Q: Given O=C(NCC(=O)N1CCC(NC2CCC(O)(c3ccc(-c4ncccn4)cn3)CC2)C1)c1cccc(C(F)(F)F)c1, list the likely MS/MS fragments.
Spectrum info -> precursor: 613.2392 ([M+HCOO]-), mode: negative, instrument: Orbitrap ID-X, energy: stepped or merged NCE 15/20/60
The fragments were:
tall (30-100%): 567.2318
medium (5-30%): 113.0352 / 145.0265 / 164.0313 / 180.0260 / 184.0374 / 228.0269
short (0-5%): 63.0242 / 144.0250 / 200.0320
